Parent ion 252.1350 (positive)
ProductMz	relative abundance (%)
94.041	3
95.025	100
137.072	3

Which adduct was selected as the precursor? [M+H]+. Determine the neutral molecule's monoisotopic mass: 251.1270. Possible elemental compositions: C12H17N3O3 (+2.9 ppm), C10H19F2N3S (+3.8 ppm), C12H20ClF2N (+9.9 ppm); 9 CHNOPSFCl formulas within 10 ppm. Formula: C12H17N3O3. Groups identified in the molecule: carboxylic acid, amide, pyrazole. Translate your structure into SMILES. CC(C)n1ccc(C(=O)NCC2(C(=O)O)CC2)n1. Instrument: Bruker timsTOF Pro 2. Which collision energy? 60 eV. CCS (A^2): 159.1.
